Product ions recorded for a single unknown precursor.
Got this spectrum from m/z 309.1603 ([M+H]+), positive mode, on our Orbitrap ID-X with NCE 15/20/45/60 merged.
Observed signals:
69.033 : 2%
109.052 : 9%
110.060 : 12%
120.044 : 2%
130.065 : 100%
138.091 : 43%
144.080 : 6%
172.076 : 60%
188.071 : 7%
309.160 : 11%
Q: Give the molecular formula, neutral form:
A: C19H20N2O2
Q: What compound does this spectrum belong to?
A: N-(2-ETHOXYPHENYL)-3-(1H-INDOL-4-YL)PROPANAMIDE
Q: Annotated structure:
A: CCOc1ccccc1NC(=O)CCc1cccc2[nH]ccc12
